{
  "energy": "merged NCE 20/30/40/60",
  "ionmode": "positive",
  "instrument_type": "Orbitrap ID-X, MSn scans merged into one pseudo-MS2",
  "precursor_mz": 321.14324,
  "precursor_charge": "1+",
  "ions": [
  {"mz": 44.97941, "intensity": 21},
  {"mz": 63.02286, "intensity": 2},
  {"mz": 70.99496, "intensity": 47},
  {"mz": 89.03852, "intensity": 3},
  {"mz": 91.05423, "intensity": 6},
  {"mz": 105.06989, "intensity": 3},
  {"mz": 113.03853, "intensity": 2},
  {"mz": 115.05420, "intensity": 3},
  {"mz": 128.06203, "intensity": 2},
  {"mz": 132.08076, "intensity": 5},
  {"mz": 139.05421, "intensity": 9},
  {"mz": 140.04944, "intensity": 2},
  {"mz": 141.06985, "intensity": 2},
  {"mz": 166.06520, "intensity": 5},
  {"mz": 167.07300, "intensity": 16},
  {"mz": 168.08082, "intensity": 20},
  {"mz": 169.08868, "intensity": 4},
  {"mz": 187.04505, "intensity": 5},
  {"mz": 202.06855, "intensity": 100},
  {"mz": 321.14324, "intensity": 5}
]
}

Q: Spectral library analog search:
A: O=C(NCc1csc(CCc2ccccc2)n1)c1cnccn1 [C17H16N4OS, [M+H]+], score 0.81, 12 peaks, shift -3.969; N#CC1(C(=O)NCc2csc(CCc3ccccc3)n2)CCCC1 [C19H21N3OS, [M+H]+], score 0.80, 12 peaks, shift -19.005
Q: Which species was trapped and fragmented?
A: [M+H]+
Q: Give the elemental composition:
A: C17H21FN2OS
Q: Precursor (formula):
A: C17H22FN2OS+
Q: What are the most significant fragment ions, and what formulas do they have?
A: 202.06855 C12H12NS+; 187.04505 C11H9NS+; 91.05423 C7H7+
Q: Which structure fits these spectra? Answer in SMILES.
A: OCC1CC(F)CN1Cc1csc(CCc2ccccc2)n1
